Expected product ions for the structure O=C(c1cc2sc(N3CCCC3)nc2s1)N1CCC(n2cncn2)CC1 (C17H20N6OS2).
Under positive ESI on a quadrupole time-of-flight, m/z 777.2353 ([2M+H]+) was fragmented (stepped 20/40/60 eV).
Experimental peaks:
mz = [179.0924,237.0148,269.0876]
RelativeIntensity = [0.06,1.00,0.06]
annotation = ["","C10H9N2OS2+",""]
